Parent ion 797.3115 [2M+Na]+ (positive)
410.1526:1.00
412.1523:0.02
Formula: C20H25N3O3S
Instrument: Bruker timsTOF Pro 2
Collision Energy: 40 eV
Ccs: 280.4
